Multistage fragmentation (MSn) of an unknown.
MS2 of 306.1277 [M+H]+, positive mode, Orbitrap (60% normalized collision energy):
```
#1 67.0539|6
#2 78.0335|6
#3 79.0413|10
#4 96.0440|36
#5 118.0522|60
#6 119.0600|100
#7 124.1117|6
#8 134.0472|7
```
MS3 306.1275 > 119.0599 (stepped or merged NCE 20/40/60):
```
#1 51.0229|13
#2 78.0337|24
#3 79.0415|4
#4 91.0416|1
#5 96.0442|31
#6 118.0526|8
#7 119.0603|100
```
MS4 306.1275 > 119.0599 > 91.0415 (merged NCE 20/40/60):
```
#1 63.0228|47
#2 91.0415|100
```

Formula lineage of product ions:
C15H20N3O2S+ -(C8H13NO2S)-> C7H7N2+ -(CH2N)-> C6H5N+
FORMULA: C15H19N3O2S
SMILES: O=S(=O)(c1cnc2ccccn12)N1CCCC(C2CC2)C1
